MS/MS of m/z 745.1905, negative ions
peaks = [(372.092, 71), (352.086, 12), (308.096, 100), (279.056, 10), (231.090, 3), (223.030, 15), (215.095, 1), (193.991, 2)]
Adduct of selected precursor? [2M-H]-
Identify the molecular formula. C16H20FNO6S
Top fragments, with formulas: 372.092 C16H19FNO6S-
Which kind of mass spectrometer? Bruker timsTOF Pro 2
CE: stepped 20/40/60 eV
CCS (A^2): 254.8
